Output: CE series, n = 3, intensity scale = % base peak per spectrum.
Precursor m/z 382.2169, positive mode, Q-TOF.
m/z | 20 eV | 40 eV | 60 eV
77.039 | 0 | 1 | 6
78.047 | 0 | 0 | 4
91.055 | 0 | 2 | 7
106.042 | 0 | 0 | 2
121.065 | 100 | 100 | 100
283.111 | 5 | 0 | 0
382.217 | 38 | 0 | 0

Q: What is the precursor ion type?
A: [M+H]+
Q: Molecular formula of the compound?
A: C19H31N3O3S
Q: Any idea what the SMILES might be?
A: COc1ccc(CN2CCCN(S(=O)(=O)N3CCCCCC3)CC2)cc1
